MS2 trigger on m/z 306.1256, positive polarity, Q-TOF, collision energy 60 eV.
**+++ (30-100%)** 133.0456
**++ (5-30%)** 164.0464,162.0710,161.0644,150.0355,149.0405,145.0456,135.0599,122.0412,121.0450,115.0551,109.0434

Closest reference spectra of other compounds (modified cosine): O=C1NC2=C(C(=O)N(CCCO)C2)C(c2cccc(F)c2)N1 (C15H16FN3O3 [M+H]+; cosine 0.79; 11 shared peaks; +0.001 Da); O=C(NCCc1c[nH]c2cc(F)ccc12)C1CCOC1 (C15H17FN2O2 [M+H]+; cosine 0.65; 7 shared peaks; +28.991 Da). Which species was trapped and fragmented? [M+H]+. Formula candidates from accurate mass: C10H19F4N3OS (-0.6 ppm), C15H16FN3O3 (+2.5 ppm), C15H19N3O2S (-4.8 ppm), C10H16F5N3O2 (+6.7 ppm), C11H22ClF2NO4 (-7.3 ppm); 40 CHNOPSFCl formulas within 10 ppm. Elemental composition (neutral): C15H16FN3O3. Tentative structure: O=C1NC2=C(C(=O)N(CCCO)C2)C(c2ccc(F)cc2)N1. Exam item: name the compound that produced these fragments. 4-(4-fluorophenyl)-6-(3-hydroxypropyl)-1H,2H,3H,4H,5H,6H,7H-pyrrolo[3,4-d]pyrimidine-2,5-dione.
